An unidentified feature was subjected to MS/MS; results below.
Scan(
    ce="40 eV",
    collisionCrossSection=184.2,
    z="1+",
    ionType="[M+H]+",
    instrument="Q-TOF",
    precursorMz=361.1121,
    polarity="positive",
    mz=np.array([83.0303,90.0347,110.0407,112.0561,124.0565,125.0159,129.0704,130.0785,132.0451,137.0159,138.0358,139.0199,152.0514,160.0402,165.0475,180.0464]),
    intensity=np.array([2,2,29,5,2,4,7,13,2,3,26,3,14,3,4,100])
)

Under [M+H]+, neutral M equals 361.1121 - 1.0073 = 360.1048 Da.
The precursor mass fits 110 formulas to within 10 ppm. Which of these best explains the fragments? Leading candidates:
C15H19F2N2O4P -0.6 ppm, 100%
C14H15F3N4O4 +0.8 ppm, 100%
C16H19ClF2N2O3 -1.1 ppm, 100%
C19H18ClFN2O2 +2.1 ppm, 100%
C10H14F2N10OS +2.1 ppm, 100%
On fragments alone C19H18ClFN2O2 and C14H15F3N4O4 are a draw. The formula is C19H18ClFN2O2 (+2.1 ppm, RDBE 11).
Fragments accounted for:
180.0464 C9H7FNO2+, loss of C10H12ClN
160.0402 C9H6NO2+, loss of C10H13ClFN
152.0514 C8H7FNO+, loss of C11H12ClNO
138.0358 C7H5FNO+, loss of C12H14ClNO
129.0704 C10H9+, loss of C9H10ClFN2O2
112.0561 C6H7FN+, loss of C13H12ClNO2
110.0407 C6H5FN+, loss of C13H14ClNO2
Result: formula C19H18ClFN2O2, SMILES CC(=O)Nc1cc(C(=O)NCC2(c3cccc(Cl)c3)CC2)ccc1F
